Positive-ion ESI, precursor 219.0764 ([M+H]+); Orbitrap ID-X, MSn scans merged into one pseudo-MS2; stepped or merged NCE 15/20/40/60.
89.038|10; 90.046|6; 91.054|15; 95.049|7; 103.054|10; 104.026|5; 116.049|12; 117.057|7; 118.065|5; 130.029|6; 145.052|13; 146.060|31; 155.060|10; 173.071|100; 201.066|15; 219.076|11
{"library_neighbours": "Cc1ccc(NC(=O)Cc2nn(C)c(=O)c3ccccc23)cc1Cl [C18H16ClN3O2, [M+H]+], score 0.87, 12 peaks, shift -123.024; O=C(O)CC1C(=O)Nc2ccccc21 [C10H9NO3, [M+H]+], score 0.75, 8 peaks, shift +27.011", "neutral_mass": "218.0691", "candidate_formulas": "C11H10N2O3 (-0.1 ppm), C8H14ClF3O (+2.7 ppm), C6H11ClN6O (+3.8 ppm), C6H13F3N2OS (-4.3 ppm); 6 CHNOPSFCl formulas within 5 ppm", "formula": "C11H10N2O3", "precursor_ion": "C11H11N2O3+", "fragments": "201.066 C11H9N2O2+, 173.071 C10H9N2O+, 155.060 C10H7N2+, 130.029 C8H4NO+", "smiles": "Cc1nn(CC(=O)O)c(=O)c2ccccc12"}
